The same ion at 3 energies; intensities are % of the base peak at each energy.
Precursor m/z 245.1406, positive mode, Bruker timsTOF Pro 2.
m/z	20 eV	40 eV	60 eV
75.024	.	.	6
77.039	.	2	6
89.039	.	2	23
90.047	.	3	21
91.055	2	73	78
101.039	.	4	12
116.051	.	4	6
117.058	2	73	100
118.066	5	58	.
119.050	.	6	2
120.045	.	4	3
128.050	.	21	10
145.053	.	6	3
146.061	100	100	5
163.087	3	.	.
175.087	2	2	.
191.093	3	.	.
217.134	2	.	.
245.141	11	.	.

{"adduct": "[M+H]+", "formula": "C13H16N4O", "name": "4-(4-{[(cyclopropylmethyl)amino]methyl}-1H-1,2,3-triazol-1-yl)phenol", "smiles": "Oc1ccc(-n2cc(CNCC3CC3)nn2)cc1"}
